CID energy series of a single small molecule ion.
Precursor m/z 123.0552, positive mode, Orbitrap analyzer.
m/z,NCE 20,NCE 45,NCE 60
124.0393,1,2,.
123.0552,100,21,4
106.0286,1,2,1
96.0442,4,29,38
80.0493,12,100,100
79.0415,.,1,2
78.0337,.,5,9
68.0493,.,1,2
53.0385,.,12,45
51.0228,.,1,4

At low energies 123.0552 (C6H7N2O+) dominates the spectrum; 80.0493 (C5H6N+) does so at high energies.
- which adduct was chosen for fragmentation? [M+H]+
- Identify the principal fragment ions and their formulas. 80.0493 C5H6N+
- From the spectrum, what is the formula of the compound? C6H6N2O
- Biosynthetic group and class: Alkaloids / Nicotinic acid alkaloids
- SMILES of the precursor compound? NC(=O)c1cccnc1
- Identify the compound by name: nicotinamide
